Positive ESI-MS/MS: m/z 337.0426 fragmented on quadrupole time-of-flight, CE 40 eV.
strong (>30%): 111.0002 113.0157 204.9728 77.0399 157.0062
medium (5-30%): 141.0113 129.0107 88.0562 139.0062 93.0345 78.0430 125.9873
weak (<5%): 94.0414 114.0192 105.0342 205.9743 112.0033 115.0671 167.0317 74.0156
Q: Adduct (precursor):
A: [M+H]+
Q: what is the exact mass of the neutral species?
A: 336.0347
Q: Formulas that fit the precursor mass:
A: C12H14ClFN2O4S (+1.9 ppm), C17H11ClF2O3 (-3.4 ppm), C23H6F2O (-10.0 ppm); 122 CHNOPSFCl formulas within 10 ppm
Q: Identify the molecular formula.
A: C12H14ClFN2O4S
Q: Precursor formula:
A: C12H15ClFN2O4S+
Q: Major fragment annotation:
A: 129.0107 C6H6ClO+; 115.0671 C5H8FN2+; 113.0157 C6H6Cl+; 111.0002 C6H4Cl+; 88.0562 C4H7FN+
Q: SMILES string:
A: COc1ccc(Cl)cc1S(=O)(=O)N1CC(F)CC1C(N)=O
